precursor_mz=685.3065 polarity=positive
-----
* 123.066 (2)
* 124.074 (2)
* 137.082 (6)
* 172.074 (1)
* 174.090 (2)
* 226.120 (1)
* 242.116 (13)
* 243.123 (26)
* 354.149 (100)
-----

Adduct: [2M+Na]+
Formula: C19H22FNO3
Precursor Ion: C38H44F2N2NaO6+
Rdbe: 9
Smiles: c1ccc(O)c(CCN(C)C(=O)C(C)(C)Oc2ccc(F)cc2)c1
Instrument: Bruker timsTOF Pro 2
Collision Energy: 20/40/60 eV combined
Ccs: 253.2
